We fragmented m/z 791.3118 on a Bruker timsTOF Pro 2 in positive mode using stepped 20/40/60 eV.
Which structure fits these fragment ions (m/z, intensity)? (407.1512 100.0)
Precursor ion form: [2M+Na]+
What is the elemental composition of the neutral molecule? C17H22F2N4O4
